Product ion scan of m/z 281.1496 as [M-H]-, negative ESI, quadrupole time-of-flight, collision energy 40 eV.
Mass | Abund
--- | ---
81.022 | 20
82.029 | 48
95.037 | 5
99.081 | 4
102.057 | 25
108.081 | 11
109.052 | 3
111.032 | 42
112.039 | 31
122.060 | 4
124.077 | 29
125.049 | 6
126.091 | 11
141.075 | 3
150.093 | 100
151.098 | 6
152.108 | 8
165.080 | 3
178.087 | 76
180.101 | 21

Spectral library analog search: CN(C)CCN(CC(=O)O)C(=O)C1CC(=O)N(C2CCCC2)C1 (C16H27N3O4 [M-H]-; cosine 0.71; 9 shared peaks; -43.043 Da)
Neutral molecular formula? C14H22N2O4
What's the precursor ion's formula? C14H21N2O4-
Elucidated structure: CCN(CC(=O)O)C(=O)C1CC(=O)N(C2CCCC2)C1
